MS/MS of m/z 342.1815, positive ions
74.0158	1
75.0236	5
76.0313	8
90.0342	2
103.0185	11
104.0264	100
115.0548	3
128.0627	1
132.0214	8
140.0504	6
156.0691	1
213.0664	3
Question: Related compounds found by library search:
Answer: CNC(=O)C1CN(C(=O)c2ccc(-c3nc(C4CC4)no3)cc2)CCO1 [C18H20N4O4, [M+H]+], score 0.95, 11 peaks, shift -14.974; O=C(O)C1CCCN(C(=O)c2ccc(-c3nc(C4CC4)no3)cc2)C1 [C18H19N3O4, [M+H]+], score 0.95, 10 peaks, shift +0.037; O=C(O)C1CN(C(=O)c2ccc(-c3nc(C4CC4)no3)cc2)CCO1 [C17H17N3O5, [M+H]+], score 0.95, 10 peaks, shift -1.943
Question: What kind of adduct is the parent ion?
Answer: [M+H]+
Question: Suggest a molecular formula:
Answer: C19H23N3O3
Question: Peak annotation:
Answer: 140.0504 C10H6N+; 103.0185 C7H3O+; 76.0313 C6H4+
Question: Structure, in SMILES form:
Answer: CC(C)(O)C1CCCN1C(=O)c1ccc(-c2nc(C3CC3)no2)cc1
Question: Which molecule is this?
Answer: 2-{1-[4-(3-cyclopropyl-1,2,4-oxadiazol-5-yl)benzoyl]pyrrolidin-2-yl}propan-2-ol
Question: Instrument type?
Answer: Bruker timsTOF Pro 2
Question: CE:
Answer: 60 eV
Question: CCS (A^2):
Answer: 189.9
